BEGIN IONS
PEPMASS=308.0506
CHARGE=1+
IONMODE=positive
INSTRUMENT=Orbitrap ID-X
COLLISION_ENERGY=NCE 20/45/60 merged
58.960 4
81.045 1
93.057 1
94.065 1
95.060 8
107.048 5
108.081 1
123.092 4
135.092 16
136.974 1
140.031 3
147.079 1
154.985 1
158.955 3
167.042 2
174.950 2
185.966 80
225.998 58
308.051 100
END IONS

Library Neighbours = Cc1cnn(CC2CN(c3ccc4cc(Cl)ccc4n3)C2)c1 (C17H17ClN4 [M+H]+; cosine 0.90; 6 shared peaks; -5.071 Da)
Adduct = [M+H]+
Formula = C12H14BrN5
Rdbe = 8
Smiles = Cc1cnn(CC2CN(c3ncc(Br)cn3)C2)c1
